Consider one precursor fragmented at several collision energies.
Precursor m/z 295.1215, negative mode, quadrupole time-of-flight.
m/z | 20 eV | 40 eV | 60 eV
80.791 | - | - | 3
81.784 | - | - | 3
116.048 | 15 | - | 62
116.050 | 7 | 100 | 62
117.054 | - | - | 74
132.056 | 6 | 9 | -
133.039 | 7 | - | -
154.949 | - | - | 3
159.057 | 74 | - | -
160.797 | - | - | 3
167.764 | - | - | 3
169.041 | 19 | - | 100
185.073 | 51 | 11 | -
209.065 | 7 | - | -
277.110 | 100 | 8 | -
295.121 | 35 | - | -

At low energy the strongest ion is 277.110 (C16H13N4O-), but at high energy 169.041 (C10H5N2O-) outgrows it.
ADDUCT	[M-H]-
FRAGMENTS	277.110 C16H13N4O-, 185.073 C11H9N2O-, 169.041 C10H5N2O-, 159.057 C9H7N2O-, 116.050 C8H6N-
FORMULA	C16H16N4O2
SMILES	Cc1cc(C#N)ccc1C(=O)NC1CC(O)C1n1cccn1
NAME	4-cyano-N-[(1S,2R,3R)-3-hydroxy-2-(1H-pyrazol-1-yl)cyclobutyl]-2-methylbenzamide
